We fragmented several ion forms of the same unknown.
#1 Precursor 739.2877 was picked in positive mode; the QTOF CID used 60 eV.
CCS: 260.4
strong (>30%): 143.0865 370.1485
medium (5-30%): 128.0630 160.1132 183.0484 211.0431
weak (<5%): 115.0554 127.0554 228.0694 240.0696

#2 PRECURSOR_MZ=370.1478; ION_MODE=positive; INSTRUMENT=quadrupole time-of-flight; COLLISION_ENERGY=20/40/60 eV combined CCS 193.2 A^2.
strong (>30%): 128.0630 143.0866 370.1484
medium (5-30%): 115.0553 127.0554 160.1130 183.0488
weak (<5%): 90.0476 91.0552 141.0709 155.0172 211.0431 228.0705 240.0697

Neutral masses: 369.1402 from 739.2877 as [2M+H]+, 369.1405 from 370.1478 as [M+H]+.
Formula: C21H23NO3S
Fragments: from the [2M+H]+ precursor, 370.1485 C21H24NO3S+, 183.0484 C9H11O2S+, 160.1132 C11H14N+, 143.0865 C11H11+, 128.0630 C10H8+
Smiles: CCS(=O)(=O)c1cccc(CC(=O)N2CC3CCC2c2ccccc23)c1
